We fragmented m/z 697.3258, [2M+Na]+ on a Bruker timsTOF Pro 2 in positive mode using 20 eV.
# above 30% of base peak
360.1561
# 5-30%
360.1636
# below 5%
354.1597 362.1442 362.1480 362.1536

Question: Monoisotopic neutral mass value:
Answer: 337.1678
Question: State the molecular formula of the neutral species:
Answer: C21H23NO3
Question: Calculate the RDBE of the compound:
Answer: 11
